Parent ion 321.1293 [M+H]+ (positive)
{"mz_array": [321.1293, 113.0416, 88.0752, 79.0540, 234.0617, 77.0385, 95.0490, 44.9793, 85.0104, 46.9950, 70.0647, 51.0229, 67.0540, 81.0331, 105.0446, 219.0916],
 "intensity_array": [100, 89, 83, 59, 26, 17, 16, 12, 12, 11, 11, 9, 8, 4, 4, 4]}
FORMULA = C13H24N2O3S2
SMILES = O=S(=O)(NCC1(N2CCOCC2)CCSCC1)C1CC1
INSTRUMENT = Orbitrap ID-X, MSn scans merged into one pseudo-MS2
COLLISION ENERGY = stepped or merged NCE 20/30/40/45/60
